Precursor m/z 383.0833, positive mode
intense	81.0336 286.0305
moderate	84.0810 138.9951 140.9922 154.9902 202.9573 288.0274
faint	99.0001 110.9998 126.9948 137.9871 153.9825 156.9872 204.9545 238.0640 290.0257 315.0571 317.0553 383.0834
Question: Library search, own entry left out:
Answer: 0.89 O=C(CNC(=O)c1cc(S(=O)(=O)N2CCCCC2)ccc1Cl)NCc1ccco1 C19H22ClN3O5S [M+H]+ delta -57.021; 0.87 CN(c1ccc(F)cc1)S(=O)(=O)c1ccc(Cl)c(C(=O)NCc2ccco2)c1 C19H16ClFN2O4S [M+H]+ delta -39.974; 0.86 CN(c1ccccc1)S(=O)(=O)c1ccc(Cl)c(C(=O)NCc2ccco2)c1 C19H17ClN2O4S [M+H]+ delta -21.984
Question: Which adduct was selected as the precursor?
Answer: [M+H]+
Question: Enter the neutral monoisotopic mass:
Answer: 382.0754
Question: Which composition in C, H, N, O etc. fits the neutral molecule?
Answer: C17H19ClN2O4S
Question: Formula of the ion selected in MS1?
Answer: C17H20ClN2O4S+
Question: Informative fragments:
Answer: 84.0810 = tetrahydropyridinium (piperidine type)
Question: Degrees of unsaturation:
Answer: 9
Question: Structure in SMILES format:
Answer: O=C(NCc1ccco1)c1cc(S(=O)(=O)N2CCCCC2)ccc1Cl
Question: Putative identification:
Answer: 2-chloro-N-[(furan-2-yl)methyl]-5-(piperidine-1-sulfonyl)benzamide
Question: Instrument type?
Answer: Bruker timsTOF Pro 2
Question: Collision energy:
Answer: 20/40/60 eV combined
Question: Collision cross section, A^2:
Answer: 190.6
